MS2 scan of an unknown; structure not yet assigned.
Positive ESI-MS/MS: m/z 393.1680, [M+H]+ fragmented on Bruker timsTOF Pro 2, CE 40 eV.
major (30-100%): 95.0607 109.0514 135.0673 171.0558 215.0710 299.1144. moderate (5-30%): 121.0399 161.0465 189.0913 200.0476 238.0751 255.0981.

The [M+H]+ assignment implies a neutral mass of 393.1680 - 1.0073 = 392.1607 Da.
For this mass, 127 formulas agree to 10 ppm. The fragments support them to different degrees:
C17H21FN6O4 -0.3 ppm, 100%
C13H26ClN8O2P +0.6 ppm, 94%
C18H25N4O4P -1.6 ppm, 100%
C11H22FN10O3P +2.4 ppm, 100%
C20H20N6O3 +2.6 ppm, 100%
Coverage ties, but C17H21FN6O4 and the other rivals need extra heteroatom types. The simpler C20H20N6O3 is right (+2.6 ppm; RDBE 14).
Explained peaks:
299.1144 C15H15N4O3+, loss of C5H6N2
255.0981 C12H11N6O+, loss of C8H10O2
215.0710 C13H11O3+, loss of C7H10N6
171.0558 C10H7N2O+, loss of C10H14N4O2
135.0673 C6H7N4+, loss of C14H14N2O3
121.0399 C6H5N2O+, loss of C14H16N4O2
95.0607 C5H7N2+, loss of C15H14N4O3
Structural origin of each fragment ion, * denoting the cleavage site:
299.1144 *C(=O)C1=C(C)Nc2ncnn2C1c1ccc(OC)c(OC)c1
255.0981 *C1C(C(=O)Nc2ccccn2)=C(C)Nc2ncnn21
135.0673 *C1=C(C)Nc2ncnn2C1*
121.0399 *C(=O)Nc1ccccn1
Output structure COc1ccc(C2C(C(=O)Nc3ccccn3)=C(C)Nc3ncnn32)cc1OC, formula C20H20N6O3.
Record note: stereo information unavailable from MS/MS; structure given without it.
